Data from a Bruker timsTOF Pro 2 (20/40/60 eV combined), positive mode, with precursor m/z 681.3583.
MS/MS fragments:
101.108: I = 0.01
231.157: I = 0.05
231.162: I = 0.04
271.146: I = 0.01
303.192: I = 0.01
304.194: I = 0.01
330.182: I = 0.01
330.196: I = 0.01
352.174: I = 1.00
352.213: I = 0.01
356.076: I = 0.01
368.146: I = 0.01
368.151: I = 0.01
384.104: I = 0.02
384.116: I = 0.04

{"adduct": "[2M+Na]+", "formula": "C17H23N5O2", "groups": "amide; tertiary amine; pyridine; imidazole", "smiles": "N1(Cc2nccn2CC)CCCN(C(=O)c2cccnc2O)CC1"}
